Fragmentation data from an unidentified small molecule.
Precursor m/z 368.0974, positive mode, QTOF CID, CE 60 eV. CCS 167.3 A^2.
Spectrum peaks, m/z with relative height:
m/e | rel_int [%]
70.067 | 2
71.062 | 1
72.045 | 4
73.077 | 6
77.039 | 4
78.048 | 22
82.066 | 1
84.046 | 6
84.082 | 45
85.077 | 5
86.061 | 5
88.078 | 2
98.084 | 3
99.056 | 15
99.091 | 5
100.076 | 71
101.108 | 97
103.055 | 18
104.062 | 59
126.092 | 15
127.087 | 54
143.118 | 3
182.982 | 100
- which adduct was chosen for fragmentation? [M+H]+
- Top-ranked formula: C16H22BrN3O2
- Propose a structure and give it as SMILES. CC(=O)N1CCCN(C(=O)NCc2cc(C)ccc2Br)CC1
- What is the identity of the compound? 4-acetyl-N-[(2-bromo-5-methylphenyl)methyl]-1,4-diazepane-1-carboxamide
